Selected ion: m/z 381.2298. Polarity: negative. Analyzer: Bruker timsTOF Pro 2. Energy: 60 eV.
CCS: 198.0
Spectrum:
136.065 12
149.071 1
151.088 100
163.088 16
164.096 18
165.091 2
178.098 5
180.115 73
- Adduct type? [M-H]-
- What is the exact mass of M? 382.2369
- Write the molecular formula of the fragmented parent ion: C22H29N4O2-
- Neutral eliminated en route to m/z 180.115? C13H15NO
- Formula: C22H30N4O2
- Which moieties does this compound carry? urea, benzene ring
- Give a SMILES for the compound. CCc1n[nH]c(=O)c(CNC(=O)NC2c3ccccc3CCCC2C)c1CC
